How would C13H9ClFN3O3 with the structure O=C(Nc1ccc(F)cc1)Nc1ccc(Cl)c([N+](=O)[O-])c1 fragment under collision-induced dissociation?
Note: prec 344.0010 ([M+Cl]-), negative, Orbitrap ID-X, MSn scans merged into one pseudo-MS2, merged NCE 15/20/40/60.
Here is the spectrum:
45.993 (68, NO2-), 110.041 (2, C6H5FN-), 140.999 (13), 170.996 (100, C6H4ClN2O2-), 308.023 (57, C13H8ClFN3O3-)
